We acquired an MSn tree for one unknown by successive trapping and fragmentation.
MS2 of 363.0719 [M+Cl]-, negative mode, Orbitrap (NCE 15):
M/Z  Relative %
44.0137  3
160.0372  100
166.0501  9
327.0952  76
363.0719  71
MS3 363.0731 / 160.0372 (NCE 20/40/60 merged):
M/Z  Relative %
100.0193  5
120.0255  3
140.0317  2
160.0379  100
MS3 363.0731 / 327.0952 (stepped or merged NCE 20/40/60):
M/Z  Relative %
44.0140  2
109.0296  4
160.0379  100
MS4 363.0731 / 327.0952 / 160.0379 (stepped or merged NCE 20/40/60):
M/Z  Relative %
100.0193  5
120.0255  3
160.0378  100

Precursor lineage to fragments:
C15H15ClF3N2O3-, minus C8H10ClNO3 gives C7H5F3N-
C15H15ClF3N2O3-, minus ClH gives C15H14F3N2O3-, minus C8H9NO3 gives C7H5F3N-
Formula	C15H15F3N2O3
Smiles	O=C(NCCC(O)c1ccco1)Nc1ccc(C(F)(F)F)cc1
